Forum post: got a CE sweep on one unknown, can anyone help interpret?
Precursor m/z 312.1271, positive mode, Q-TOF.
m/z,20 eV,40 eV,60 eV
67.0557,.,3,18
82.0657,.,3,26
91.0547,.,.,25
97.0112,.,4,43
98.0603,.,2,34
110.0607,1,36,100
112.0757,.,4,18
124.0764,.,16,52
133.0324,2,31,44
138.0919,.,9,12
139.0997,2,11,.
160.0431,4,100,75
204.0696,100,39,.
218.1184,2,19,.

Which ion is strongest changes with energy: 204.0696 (C8H14NO3S+) at the low end, 110.0607 (C6H8NO+) at the high end.
- PRECURSOR_TYPE: [M+H]+
- Annotated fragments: 218.1184 C13H16NO2+, 204.0696 C8H14NO3S+, 160.0431 C6H10NO2S+, 139.0997 C8H13NO+, 138.0919 C8H12NO+, 133.0324 C5H9O2S+, 124.0764 C7H10NO+, 112.0757 C6H10NO+
- Give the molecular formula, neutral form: C15H21NO4S
- Connectivity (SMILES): Cc1ccc(OCCNC(=O)CC2CCS(=O)(=O)C2)cc1
